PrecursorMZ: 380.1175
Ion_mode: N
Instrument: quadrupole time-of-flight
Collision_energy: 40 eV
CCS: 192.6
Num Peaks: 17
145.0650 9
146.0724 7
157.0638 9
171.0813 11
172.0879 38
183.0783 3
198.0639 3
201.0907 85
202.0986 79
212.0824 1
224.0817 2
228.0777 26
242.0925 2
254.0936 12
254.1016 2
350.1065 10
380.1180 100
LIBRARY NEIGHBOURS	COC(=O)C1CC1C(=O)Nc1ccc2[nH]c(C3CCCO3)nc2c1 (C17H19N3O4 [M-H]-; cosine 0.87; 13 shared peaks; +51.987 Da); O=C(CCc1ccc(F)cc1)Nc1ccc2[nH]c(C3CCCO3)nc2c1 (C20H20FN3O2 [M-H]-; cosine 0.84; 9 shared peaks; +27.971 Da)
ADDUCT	[M-H]-
CANDIDATE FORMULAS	C14H20ClN9S (-0.8 ppm), C21H20ClN3O2 (+1.0 ppm), C11H18ClF2N9O2 (+2.0 ppm), C13H23F4NO5S (+3.9 ppm), C9H22F3N7O2S2 (+5.1 ppm); 118 CHNOPSFCl formulas within 10 ppm
FORMULA	C21H20ClN3O2
FRAGMENTS	228.0777 C12H10N3O2-, 202.0986 C11H12N3O-, 172.0879 C10H10N3-
SMILES	O=C(Nc1ccc2[nH]c(C3CCCO3)nc2c1)C1CC1c1ccccc1Cl
NAME	2-(2-chlorophenyl)-N-[2-(oxolan-2-yl)-1H-1,3-benzodiazol-5-yl]cyclopropane-1-carboxamide
